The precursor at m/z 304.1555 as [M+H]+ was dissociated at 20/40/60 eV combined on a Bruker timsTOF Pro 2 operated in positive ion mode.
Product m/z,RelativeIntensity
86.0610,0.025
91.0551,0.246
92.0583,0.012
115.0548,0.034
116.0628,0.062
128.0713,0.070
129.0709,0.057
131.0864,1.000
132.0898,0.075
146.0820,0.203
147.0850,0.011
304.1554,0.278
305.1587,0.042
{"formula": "C17H21NO4", "fragments": "146.0820 C6H12NO3+; 131.0864 C10H11+; 129.0709 C10H9+; 128.0713 C6H10NO2+; 116.0628 C9H8+; 115.0548 C9H7+; 91.0551 C7H7+", "smiles": "O=C(O)CC1CN(C(=O)C2CCCc3ccccc32)CCO1"}
